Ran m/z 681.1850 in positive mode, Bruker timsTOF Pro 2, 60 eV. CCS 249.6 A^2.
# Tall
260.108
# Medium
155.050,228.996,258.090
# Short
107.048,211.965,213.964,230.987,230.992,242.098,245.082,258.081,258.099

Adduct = [2M+H]+
Formula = C18H16N2O3S
Fragments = 260.108 C18H14NO+; 155.050 C11H7O+
Name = N-(4-methyl-3-sulfamoylphenyl)naphthalene-2-carboxamide
Smiles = Cc1ccc(NC(=O)c2ccc3ccccc3c2)cc1S(N)(=O)=O
